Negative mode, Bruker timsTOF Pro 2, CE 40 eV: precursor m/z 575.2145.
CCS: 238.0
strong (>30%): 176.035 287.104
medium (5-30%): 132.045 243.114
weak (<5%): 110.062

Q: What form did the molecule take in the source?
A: [2M-H]-
Q: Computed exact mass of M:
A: 288.1110
Q: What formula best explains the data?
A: C15H16N2O4
Q: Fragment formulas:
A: 287.104 C15H15N2O4-, 243.114 C14H15N2O2-, 176.035 C9H6NO3-, 132.045 C8H6NO-
Q: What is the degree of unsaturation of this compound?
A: 9
Q: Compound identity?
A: 5-(4-cyanooxane-4-amido)-2-methylbenzoic acid
Q: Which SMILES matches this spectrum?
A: Cc1ccc(NC(=O)C2(C#N)CCOCC2)cc1C(=O)O
